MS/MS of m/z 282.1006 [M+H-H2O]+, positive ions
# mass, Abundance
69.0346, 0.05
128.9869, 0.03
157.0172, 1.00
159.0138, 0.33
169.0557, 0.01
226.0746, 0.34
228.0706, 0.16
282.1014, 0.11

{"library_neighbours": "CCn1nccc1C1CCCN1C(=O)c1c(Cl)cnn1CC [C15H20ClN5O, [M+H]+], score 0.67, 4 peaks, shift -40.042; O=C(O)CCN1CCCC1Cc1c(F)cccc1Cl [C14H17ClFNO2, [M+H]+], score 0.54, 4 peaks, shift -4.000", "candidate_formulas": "C13H18ClN3O3 (+0.7 ppm), C11H23ClNO4P (-4.8 ppm), C12H23Cl2NO3 (-5.4 ppm), C11H15ClFN7 (-7.6 ppm); 33 CHNOPSFCl formulas within 10 ppm", "formula": "C13H18ClN3O3", "rdbe": "6", "smiles": "CCn1ncc(Cl)c1C(=O)N(CC(C)C(=O)O)C1CC1", "instrument": "Bruker timsTOF Pro 2", "collision_energy": "20 eV", "ccs": "156.3"}
